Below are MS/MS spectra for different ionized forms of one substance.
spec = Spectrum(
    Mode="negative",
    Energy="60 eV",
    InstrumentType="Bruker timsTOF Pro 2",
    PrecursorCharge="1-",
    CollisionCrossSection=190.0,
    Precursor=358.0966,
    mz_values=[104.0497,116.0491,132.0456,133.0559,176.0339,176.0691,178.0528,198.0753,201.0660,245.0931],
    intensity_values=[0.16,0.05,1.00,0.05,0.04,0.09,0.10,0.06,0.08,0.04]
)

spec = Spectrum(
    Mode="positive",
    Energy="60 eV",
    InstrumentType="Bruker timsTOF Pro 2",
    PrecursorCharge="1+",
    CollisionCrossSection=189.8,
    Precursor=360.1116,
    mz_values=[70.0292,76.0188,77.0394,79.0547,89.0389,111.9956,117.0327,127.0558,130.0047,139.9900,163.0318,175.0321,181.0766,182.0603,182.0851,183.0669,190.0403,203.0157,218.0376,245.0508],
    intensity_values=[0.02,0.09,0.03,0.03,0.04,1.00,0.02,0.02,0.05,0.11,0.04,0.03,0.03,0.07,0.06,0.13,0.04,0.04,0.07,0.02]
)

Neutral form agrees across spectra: 359.1039 from 358.0966 as [M-H]-; 359.1043 from 360.1116 as [M+H]+.
FORMULA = C18H18ClN3O3
FRAGMENTS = from the [M+H]+ precursor, 139.9900 C6H3ClNO+; 111.9956 C5H3ClN+; 89.0389 C7H5+; 76.0188 C5H2N+
SMILES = Cc1ccc(NC(=O)c2ccc(Cl)cn2)cc1C(=O)N1CCOCC1
